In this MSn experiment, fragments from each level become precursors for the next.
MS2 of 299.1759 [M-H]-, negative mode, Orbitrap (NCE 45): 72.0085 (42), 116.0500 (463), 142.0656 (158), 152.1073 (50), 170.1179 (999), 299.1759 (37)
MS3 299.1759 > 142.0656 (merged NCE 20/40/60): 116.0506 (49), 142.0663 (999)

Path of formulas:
C18H23N2O2- -(C8H15NO2)-> C10H8N-
What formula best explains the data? C18H24N2O2. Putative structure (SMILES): O=C(O)C(Cc1c[nH]c2ccccc12)NCC1CCCCC1. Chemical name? N-(cyclohexylmethyl)tryptophan.
